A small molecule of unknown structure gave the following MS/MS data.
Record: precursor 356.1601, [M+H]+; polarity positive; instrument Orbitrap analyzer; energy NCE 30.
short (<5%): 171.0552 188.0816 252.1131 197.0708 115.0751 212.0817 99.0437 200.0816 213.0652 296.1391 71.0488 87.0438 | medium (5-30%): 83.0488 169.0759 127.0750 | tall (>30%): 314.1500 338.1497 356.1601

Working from [M+H]+: M = 356.1601 - 1.0073 = 355.1528 Da.
29 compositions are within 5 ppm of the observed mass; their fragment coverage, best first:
C19H21N3O4 -1.1 ppm, 100%
C10H23FN7O4P -1.4 ppm, 97%
C12H21N9O2S -3.0 ppm, 96%
With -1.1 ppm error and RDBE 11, C19H21N3O4 fits the fragments better than the alternatives.
Given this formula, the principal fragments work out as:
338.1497 C19H20N3O3+, loss of water (H2O)
314.1500 C17H20N3O3+, loss of ketene (C2H2O)
171.0552 C10H7N2O+, loss of C9H15NO3
169.0759 C11H9N2+, loss of C8H13NO4
127.0750 C7H11O2+, loss of C12H11N3O2
83.0488 C5H7O+, loss of C14H15N3O3
Matched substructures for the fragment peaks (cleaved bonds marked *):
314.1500 *Nc1cccc2c(C(=O)N3CCC4(CC3)OCCO4)ccnc12
127.0750 *CCC1(CC*)OCCO1
Identified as N-(4-{1,4-DIOXA-8-AZASPIRO[4.5]DECANE-8-CARBONYL}QUINOLIN-8-YL)ACETAMIDE (C19H21N3O4); SMILES: CC(=O)Nc1cccc2c(C(=O)N3CCC4(CC3)OCCO4)ccnc12
What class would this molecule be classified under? Quinolines and derivatives
